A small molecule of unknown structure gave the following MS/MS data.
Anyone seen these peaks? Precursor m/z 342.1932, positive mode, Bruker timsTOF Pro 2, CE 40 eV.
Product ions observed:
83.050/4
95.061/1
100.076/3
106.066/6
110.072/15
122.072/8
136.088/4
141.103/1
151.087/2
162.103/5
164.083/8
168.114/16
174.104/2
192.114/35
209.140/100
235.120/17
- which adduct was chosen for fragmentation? [M+H]+
- Anyone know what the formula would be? C18H23N5O2
- Compound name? 3-cyclopropyl-N-[(3S,4S)-3-[(2-methylpyrimidin-4-yl)amino]oxan-4-yl]-1H-pyrrole-2-carboxamide
- Candidate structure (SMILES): Cc1nccc(NC2COCCC2NC(=O)c2[nH]ccc2C2CC2)n1
